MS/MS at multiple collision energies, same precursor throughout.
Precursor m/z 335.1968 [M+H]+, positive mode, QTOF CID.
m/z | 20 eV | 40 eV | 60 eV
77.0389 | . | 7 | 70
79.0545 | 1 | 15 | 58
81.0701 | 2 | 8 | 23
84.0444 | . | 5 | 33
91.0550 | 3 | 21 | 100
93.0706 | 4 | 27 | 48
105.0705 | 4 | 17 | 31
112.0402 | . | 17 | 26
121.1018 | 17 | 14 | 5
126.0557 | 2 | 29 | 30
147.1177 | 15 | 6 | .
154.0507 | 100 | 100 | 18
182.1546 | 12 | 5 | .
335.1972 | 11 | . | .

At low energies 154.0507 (C7H8NO3+) dominates the spectrum; 91.0550 (C7H7+) does so at high energies.
Product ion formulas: 182.1546 C11H20NO+, 154.0507 C7H8NO3+, 147.1177 C11H15+, 126.0557 C6H8NO2+, 121.1018 C9H13+, 112.0402 C5H6NO2+, 105.0705 C8H9+, 93.0706 C7H9+. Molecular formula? C18H26N2O4. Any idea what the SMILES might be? O=C1CCC(=O)N1CCC(=O)N1CC2(CCC2)C1C1CCOCC1.
